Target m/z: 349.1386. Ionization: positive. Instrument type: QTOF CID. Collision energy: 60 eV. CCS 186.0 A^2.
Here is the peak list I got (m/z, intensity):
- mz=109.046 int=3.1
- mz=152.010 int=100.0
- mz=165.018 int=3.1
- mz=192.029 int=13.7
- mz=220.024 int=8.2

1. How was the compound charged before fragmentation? [M+H]+
2. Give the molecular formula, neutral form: C18H21FN2O2S
3. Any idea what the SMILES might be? C(=O)(Cc1nc(-c2ccc(F)cc2)cs1)N1CCOC(C)(CC)C1
4. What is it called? 1-(2-ethyl-2-methylmorpholin-4-yl)-2-[4-(4-fluorophenyl)-1,3-thiazol-2-yl]ethan-1-one
